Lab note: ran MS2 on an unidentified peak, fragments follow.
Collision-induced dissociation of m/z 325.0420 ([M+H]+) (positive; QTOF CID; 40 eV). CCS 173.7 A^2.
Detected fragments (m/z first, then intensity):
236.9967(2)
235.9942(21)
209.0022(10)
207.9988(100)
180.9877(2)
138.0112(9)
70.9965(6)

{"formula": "C14H13ClN2O3S", "rdbe": "9", "smiles": "O=C(O)CCNC(=O)Cc1csc(-c2ccccc2Cl)n1"}
